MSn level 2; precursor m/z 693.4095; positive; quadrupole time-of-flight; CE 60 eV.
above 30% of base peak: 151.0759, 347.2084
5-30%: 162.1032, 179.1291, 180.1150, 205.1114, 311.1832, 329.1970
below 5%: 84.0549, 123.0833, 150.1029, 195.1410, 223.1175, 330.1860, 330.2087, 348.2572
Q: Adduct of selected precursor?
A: [2M+H]+
Q: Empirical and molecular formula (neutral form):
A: C18H26N4O3
Q: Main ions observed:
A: 347.2084 C18H27N4O3+, 329.1970 C18H25N4O2+, 179.1291 C9H15N4+, 162.1032 C9H12N3+, 151.0759 C9H11O2+
Q: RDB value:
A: 8
Q: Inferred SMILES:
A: Cc1oc(C(C)C)cc1C(=O)NCC1CC(c2nncn2C)CC1O
